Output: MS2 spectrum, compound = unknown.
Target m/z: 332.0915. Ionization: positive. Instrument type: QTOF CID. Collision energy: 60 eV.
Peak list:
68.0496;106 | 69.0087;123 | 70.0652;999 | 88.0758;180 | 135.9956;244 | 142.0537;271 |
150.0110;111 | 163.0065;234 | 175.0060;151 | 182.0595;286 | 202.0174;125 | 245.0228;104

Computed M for [M+H]+: 332.0915 - 1.0073 = 331.0842
10 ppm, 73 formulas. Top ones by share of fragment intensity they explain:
C15H14ClN5O2 +1.9 ppm, 100%
C14H14N5O3P +2.4 ppm, 100%
C13H13N7O2S -2.8 ppm, 100%
Both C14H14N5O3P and C15H14ClN5O2 rationalize the MS/MS pattern to the same extent, and the correct formula is C15H14ClN5O2 (+1.9 ppm, RDBE 11).
Interpretation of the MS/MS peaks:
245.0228 C11H6ClN4O+, loss of C4H9NO
202.0174 C10H5ClN3+, loss of C5H10N2O2
175.0060 C9H4ClN2+, loss of C6H11N3O2
135.9956 C7H3ClN+, loss of C8H12N4O2
88.0758 C4H10NO+, loss of C11H5ClN4O
70.0652 C4H8N+, loss of C11H7ClN4O2; pyrrolinium (proline/pyrrolidine immonium)
69.0087 C2HN2O+, loss of C13H14ClN3O
68.0496 C4H6N+, loss of C11H9ClN4O2
Fragment-to-structure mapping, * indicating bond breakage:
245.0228 *C(=O)Nc1ccn(-c2ccc(C#N)cc2Cl)n1
202.0174 *c1ccn(-c2ccc(C#N)cc2Cl)n1
175.0060 *c1ccc(-n2ccc(*)n2)c(Cl)c1
135.9956 *c1ccc(C#N)cc1Cl
With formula C15H14ClN5O2, the structure that explains the spectrum is N#Cc1ccc(-n2ccc(NC(=O)N3CCC(O)C3)n2)c(Cl)c1.
